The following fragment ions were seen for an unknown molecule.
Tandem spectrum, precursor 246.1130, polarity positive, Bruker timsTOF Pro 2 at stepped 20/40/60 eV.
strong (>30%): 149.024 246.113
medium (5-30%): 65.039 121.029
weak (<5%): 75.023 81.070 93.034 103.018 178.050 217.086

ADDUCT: [M+H]+
FORMULA: C14H15NO3
SMILES: C=C1CCN(C(=O)c2ccc(C(=O)O)cc2)CC1
